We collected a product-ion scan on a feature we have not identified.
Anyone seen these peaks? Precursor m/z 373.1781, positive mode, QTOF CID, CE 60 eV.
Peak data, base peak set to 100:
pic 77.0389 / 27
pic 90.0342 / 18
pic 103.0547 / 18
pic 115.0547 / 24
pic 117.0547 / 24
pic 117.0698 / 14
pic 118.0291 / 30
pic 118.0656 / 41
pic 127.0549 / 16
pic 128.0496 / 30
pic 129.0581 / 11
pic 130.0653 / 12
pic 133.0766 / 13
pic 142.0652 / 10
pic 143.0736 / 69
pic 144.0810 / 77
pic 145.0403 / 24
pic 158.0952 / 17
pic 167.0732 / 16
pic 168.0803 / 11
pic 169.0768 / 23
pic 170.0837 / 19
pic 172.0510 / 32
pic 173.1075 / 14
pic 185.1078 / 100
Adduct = [M+H]+
Formula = C21H20N6O
Smiles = Cc1nn(-c2ccccc2)c(C)c1CNC(=O)c1ccc(-n2cncn2)cc1
Name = N-[(3,5-dimethyl-1-phenyl-1H-pyrazol-4-yl)methyl]-4-(1H-1,2,4-triazol-1-yl)benzamide
